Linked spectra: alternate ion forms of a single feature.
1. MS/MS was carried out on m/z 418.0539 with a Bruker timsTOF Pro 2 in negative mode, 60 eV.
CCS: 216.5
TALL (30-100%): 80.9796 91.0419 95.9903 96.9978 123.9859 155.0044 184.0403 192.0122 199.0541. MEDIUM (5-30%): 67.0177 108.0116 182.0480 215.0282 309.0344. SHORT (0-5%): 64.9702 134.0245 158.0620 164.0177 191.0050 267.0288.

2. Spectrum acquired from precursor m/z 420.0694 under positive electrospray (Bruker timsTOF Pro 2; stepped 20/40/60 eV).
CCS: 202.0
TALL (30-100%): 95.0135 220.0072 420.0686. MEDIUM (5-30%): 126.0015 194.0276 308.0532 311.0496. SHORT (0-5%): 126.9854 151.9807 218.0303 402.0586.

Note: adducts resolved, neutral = 419.0612 from 418.0539 as [M-H]-, 419.0621 from 420.0694 as [M+H]+.
1. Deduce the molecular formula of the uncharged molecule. C18H17N3O5S2
2. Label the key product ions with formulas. from the [M+H]+ precursor, 311.0496 C16H11N2O3S+; 308.0532 C13H14N3O2S2+; 220.0072 C10H6NO3S+; 194.0276 C9H8NO2S+; 95.0135 C5H3O2+
3. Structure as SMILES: CN(C)S(=O)(=O)c1cccc(NC(=O)c2ccc(NC(=O)c3ccco3)s2)c1
